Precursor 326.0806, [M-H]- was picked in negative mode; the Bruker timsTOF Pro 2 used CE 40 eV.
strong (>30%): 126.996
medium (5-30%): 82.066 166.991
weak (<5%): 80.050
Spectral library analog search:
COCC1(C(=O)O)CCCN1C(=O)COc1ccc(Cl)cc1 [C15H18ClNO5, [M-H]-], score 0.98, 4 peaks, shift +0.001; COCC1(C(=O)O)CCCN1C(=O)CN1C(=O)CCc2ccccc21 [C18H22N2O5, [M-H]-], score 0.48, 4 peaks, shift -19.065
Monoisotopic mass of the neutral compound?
327.0874
Formula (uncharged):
C15H18ClNO5
What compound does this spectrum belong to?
1-[2-(3-chlorophenoxy)acetyl]-2-(methoxymethyl)pyrrolidine-2-carboxylic acid
Molecular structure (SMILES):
COCC1(C(=O)O)CCCN1C(=O)COc1cccc(Cl)c1
